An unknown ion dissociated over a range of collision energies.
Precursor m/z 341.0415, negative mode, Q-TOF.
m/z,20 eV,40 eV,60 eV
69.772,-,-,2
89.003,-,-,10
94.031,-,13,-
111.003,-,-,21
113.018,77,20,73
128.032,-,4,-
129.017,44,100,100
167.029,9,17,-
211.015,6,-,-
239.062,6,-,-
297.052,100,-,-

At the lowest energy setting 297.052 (C13H11F2N2O2S-) is the base peak; at the highest, 129.017 (C6H3F2O-) is.
Selected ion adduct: [M-H]-. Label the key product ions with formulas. 297.052 C13H11F2N2O2S-, 167.029 C7H7N2OS-, 129.017 C6H3F2O-, 113.018 C4H5N2S-, 111.003 C4H3N2S-, 89.003 C6HO-. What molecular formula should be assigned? C14H12F2N2O4S. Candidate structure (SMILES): CC(Oc1ccc(F)c(F)c1)C(=O)NCc1nc(C(=O)O)cs1.
